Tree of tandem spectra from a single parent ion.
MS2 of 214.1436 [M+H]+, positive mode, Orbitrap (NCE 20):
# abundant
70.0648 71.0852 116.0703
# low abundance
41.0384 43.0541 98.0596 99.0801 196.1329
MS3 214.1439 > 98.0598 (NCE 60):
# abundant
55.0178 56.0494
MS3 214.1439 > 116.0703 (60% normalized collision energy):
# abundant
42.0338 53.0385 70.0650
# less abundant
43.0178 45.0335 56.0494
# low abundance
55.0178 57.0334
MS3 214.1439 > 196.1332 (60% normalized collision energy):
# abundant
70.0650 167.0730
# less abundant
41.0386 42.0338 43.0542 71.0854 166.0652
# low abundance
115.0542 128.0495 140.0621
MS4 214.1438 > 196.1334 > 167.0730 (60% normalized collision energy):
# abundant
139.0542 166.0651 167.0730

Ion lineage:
C11H20NO3+ -(C6H12O2)-> C5H8NO+
C11H20NO3+ -(C6H10O)-> C5H10NO2+
C11H20NO3+ -(H2O)-> C11H18NO2+
Proposed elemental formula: C11H19NO3
What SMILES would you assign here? CC(C)C(C)C(=O)NC1(C(=O)O)CCC1
